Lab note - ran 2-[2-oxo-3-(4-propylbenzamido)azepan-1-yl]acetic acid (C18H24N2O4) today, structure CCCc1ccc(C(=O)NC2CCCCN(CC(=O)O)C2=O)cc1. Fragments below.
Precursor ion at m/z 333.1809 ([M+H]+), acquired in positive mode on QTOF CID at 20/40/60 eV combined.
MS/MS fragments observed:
strong (>30%): 147.081 91.055
medium (5-30%): 333.181 315.171 169.098 142.087 119.086
weak (<5%): 287.176 259.181 141.103 117.071 113.108 96.082
